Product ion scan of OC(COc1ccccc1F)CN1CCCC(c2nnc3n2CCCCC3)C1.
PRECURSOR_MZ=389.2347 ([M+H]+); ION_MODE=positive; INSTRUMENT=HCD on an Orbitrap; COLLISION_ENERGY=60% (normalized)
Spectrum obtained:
# DOMINANT (above 30% of base peak)
58.0649 / 192.1491 / 164.1179 / 190.1335
# INTERMEDIATE (5-30%)
204.1492 / 138.1022 / 96.0803 / 136.0865
